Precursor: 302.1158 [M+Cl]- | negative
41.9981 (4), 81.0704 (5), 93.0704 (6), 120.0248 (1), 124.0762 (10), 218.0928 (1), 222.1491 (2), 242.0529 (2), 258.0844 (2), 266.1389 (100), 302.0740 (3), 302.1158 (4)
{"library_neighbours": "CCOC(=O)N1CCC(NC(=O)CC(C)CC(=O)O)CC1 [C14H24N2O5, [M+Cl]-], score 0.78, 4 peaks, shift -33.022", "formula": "C14H21NO4", "smiles": "O=C(O)C1CCCN(C(=O)C2CC23CCOCC3)C1", "instrument": "Orbitrap ID-X", "collision_energy": "stepped or merged NCE 15/20/60"}
